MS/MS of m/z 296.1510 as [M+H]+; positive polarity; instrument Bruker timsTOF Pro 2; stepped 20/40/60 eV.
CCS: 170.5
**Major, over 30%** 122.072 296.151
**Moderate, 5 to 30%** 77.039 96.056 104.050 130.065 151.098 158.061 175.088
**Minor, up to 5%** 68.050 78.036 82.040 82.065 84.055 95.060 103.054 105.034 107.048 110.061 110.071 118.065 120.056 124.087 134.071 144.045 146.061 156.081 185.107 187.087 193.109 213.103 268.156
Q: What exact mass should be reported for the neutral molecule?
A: 295.1433
Q: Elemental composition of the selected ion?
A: C16H18N5O+
Q: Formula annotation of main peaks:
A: 175.088 C10H11N2O+; 158.061 C10H8NO+; 151.098 C7H11N4+; 130.065 C9H8N+; 122.072 C6H8N3+; 120.056 C6H6N3+; 96.056 C4H6N3+; 77.039 C6H5+
Q: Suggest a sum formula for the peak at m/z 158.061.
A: C10H8NO+
Q: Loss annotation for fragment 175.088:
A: C6H7N3
Q: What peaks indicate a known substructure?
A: 77.039 = phenyl
Q: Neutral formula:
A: C16H17N5O
Q: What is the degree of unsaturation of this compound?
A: 11
Q: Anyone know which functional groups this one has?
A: secondary amine, benzene ring
Q: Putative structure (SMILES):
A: c1ccc(-c2cc(CNC3CCc4ncnn4C3)on2)cc1
